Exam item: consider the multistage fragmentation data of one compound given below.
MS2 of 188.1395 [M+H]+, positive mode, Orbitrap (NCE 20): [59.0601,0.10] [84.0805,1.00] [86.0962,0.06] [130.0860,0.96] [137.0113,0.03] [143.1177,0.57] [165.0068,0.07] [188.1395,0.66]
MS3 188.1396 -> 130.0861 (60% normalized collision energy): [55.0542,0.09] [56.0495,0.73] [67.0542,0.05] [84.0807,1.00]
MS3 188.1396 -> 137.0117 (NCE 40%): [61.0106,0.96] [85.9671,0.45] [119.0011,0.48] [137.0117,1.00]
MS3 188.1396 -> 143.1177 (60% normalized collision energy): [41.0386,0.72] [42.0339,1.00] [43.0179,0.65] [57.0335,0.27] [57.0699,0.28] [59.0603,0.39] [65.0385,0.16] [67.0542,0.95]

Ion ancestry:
C8H18N3O2+ -(C2H6N2)-> C6H12NO2+
C8H18N3O2+ -(CH3NO)-> C7H15N2O+
formula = C8H17N3O2
smiles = CC(N)=NCCCCC(N)C(=O)O
